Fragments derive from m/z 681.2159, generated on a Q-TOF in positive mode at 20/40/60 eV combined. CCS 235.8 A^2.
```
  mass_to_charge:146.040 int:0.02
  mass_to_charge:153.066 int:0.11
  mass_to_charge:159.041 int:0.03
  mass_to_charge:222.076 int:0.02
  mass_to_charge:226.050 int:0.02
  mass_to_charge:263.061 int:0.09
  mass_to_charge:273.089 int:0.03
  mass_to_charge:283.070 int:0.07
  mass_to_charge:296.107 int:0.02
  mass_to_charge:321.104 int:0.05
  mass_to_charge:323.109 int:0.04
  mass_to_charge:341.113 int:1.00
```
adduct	[2M+H]+
neutral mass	340.1035
formula	C16H15F3N2O3
name	5-methyl-4-(1,2-oxazole-3-carbonyl)-2-[3-(trifluoromethyl)phenyl]morpholine
smiles	CC1COC(c2cccc(C(F)(F)F)c2)CN1C(=O)c1ccon1
